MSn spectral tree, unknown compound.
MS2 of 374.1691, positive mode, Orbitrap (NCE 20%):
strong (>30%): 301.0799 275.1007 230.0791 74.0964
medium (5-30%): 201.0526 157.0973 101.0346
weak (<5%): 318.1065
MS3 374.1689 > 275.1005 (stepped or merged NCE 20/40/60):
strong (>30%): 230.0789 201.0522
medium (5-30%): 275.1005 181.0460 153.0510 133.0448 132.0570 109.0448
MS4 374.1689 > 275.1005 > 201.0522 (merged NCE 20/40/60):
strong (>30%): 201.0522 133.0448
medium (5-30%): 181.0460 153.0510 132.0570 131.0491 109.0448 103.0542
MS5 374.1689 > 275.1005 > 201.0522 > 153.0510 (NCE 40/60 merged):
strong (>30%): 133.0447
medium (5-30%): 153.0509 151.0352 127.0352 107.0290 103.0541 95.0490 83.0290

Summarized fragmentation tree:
C17H23F3N3O3+ -(C5H9NO)-> C12H14F3N2O2+ -(C2H6N2O)-> C10H8F3O+ -(CHFO)-> C9H7F2+
ADDUCT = [M+H]+
FORMULA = C17H22F3N3O3
SMILES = O1c2ccccc2CC(NCC(=O)NC(=O)NC(C)(C)C)C1C(F)(F)F
